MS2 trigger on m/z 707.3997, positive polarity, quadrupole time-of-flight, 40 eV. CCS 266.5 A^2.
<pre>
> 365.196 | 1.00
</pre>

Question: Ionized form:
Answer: [2M+Na]+
Question: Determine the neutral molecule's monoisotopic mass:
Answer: 342.2056
Question: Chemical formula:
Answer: C19H26N4O2
Question: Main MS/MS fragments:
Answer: 365.196 C19H26N4NaO2+
